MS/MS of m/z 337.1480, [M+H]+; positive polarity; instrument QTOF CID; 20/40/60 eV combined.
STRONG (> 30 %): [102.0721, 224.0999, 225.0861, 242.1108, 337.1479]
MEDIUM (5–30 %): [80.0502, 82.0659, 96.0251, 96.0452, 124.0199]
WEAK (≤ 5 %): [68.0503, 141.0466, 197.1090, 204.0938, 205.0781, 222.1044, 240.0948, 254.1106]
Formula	C16H18F2N4O2
Smiles	Cc1oncc1CN1CC(F)CC1CNC(=O)c1ccc(F)cn1
